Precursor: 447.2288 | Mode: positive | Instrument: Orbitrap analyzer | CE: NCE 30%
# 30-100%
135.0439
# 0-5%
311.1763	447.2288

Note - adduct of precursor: [M+H]+
What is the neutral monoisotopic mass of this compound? 446.2206
Empirical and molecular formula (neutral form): C27H30N2O4
Which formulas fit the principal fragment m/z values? 311.1763 C19H23N2O2+, 135.0439 C8H7O2+
Q: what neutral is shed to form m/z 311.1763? C8H8O2
Write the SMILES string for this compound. OC(COc1ccc(-c2ccccc2)cc1)CN1CCN(Cc2ccc3c(c2)OCO3)CC1
